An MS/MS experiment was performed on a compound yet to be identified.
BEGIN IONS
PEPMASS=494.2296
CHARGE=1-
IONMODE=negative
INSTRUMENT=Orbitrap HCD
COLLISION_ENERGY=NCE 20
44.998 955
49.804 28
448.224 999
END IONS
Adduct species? [M+HCOO]-. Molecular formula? C26H31N3O4. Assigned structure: CCC(=O)Nc1ccc2c(c1)CN(C(=O)c1ccccc1OC)C(C(=O)N1CCCCC1)C2. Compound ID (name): N-[2-(2-METHOXYBENZOYL)-3-(PIPERIDINE-1-CARBONYL)-1,2,3,4-TETRAHYDROISOQUINOLIN-7-YL]PROPANAMIDE.
